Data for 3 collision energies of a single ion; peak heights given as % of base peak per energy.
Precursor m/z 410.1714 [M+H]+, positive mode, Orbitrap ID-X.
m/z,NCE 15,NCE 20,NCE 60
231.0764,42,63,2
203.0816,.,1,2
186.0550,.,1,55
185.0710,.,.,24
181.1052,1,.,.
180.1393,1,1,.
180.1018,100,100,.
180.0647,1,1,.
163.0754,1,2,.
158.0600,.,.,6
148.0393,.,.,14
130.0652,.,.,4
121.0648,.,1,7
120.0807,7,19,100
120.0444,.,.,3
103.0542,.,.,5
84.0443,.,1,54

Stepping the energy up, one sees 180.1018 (C10H14NO2+) lose its lead to 120.0807 (C8H10N+).
- Annotate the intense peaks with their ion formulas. 231.0764 C12H11N2O3+, 186.0550 C11H8NO2+, 185.0710 C11H9N2O+, 180.1018 C10H14NO2+, 148.0393 C8H6NO2+, 120.0807 C8H10N+, 84.0443 C4H6NO+
- Write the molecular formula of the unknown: C22H23N3O5
- Which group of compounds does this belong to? Amino acids, peptides, and analogues
- Structure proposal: COC(=O)C(Cc1ccccc1)NC(=O)CCC1NC(=O)c2ccccc2NC1=O
